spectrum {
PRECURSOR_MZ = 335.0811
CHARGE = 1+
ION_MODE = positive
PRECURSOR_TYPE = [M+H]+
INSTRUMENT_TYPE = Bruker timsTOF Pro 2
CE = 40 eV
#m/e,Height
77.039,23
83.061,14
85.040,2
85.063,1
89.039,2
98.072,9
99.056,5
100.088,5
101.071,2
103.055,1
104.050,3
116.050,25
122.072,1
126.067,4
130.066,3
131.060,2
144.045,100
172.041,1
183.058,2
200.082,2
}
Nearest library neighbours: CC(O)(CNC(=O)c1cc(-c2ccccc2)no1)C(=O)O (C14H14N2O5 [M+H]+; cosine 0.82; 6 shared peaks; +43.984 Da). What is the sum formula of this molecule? C14H14N4O4S. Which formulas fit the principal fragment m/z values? 144.045 C9H6NO+; 116.050 C8H6N+; 77.039 C6H5+. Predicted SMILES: C(c1noc(-c2cc(-c3ccccc3)no2)n1)S(=O)(=O)N(C)C.
